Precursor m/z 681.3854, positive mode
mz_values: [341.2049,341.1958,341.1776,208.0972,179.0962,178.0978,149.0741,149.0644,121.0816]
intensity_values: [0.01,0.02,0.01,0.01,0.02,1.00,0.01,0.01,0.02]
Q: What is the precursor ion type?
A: [2M+H]+
Q: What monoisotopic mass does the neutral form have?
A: 340.1899
Q: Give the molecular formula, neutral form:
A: C19H24N4O2
Q: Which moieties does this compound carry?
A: amide; tertiary amine; benzene ring; pyrimidine
Q: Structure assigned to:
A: 2-{3-methyl-4-oxo-3H,4H,5H,6H,7H,8H-pyrido[3,4-d]pyrimidin-7-yl}-N-(2,4,6-trimethylphenyl)acetamide
Q: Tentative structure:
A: Cc1cc(C)c(NC(=O)CN2CCc3c(ncn(C)c3=O)C2)c(C)c1
Q: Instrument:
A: Bruker timsTOF Pro 2
Q: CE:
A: 60 eV
Q: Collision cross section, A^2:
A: 261.9
